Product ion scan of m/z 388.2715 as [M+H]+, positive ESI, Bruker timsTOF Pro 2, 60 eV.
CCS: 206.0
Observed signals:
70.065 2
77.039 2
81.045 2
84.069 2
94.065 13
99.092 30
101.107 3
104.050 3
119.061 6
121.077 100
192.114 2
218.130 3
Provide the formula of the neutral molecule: C21H33N5O2. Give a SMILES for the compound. CN(C(=O)CN1CCN(C(=O)C2CCc3cn[nH]c3C2)CC1)C1CCCCC1.
